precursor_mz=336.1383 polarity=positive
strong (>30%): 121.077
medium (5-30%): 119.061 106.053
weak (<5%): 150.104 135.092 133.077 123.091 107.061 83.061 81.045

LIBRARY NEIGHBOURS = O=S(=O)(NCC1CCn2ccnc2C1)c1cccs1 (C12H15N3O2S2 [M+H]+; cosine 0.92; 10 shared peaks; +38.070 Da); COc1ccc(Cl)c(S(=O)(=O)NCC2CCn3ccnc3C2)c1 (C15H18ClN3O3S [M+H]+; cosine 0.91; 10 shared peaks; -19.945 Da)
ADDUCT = [M+H]+
CANDIDATE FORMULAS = C14H15F2N7O (+1.2 ppm), C16H21N3O3S (+2.0 ppm), C14H23F2N3S2 (+2.6 ppm), C11H25ClF2N3O2P (-9.2 ppm), C12H23ClN5O2P (+9.7 ppm); 59 CHNOPSFCl formulas within 10 ppm
FORMULA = C16H21N3O3S
FRAGMENTS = 150.104 C8H12N3+; 133.077 C8H9N2+; 121.077 C7H9N2+; 119.061 C7H7N2+; 107.061 C6H7N2+; 106.053 C6H6N2+; 83.061 C4H7N2+; 81.045 C4H5N2+
RDBE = 8
SMILES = O=S(=O)(NCC1CCn2ccnc2C1)c1cccc(OCC)c1
NAME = 3-ethoxy-N-({5H,6H,7H,8H-imidazo[1,2-a]pyridin-7-yl}methyl)benzene-1-sulfonamide
INSTRUMENT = Bruker timsTOF Pro 2
COLLISION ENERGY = 60 eV
CCS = 178.9
